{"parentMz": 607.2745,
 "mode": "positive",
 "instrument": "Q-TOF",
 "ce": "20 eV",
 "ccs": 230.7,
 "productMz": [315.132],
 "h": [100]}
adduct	[2M+Na]+
formula	C15H20N2O4
fragments	315.132 C15H20N2NaO4+
